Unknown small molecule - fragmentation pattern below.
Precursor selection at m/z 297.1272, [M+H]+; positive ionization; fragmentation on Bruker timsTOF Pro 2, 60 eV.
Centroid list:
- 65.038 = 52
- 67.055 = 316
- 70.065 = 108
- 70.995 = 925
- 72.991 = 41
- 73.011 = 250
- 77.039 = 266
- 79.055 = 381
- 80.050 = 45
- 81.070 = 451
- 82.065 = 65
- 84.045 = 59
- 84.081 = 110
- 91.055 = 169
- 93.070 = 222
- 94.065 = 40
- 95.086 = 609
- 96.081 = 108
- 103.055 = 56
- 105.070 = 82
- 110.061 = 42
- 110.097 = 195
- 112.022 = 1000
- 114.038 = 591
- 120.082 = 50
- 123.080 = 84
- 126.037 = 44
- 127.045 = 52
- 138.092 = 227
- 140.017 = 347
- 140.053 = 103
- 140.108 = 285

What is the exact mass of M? 296.1195
The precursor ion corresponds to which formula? C14H21N2O3S+
Fragment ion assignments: 114.038 C5H8NS+; 112.022 C5H6NS+; 95.086 C7H11+; 81.070 C6H9+; 79.055 C6H7+
Determine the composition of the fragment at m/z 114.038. C5H8NS+
If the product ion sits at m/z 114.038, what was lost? C9H13NO3
Which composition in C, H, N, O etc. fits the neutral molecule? C14H20N2O3S
Count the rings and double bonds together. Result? 6
Functional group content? carboxylic acid, amide, piperidine, thiazole
Top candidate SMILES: Cc1nc(C)c(C(=O)N2CCCCC2CCC(=O)O)s1
Exam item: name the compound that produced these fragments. 3-[1-(2,4-dimethyl-1,3-thiazole-5-carbonyl)piperidin-2-yl]propanoic acid
